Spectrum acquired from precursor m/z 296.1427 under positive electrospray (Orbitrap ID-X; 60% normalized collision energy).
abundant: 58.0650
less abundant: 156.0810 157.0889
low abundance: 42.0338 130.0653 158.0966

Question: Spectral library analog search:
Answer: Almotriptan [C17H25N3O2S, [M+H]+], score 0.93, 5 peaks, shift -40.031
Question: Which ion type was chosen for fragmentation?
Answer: [M+H]+
Question: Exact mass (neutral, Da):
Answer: 295.1354
Question: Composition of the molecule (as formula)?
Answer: C14H21N3O2S
Question: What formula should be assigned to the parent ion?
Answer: C14H22N3O2S+
Question: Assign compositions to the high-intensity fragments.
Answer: 157.0889 C11H11N+; 156.0810 C11H10N+; 58.0650 C3H8N+
Question: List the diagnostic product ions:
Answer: 58.0650 = dimethyliminium
Question: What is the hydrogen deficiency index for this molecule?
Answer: 6
Question: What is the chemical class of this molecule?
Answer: Organoheterocyclic compounds > Indoles and derivatives > Tryptamines and derivatives
Question: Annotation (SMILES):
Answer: CNS(=O)(=O)Cc1ccc2[nH]cc(CCN(C)C)c2c1
Question: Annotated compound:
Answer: sumatriptan
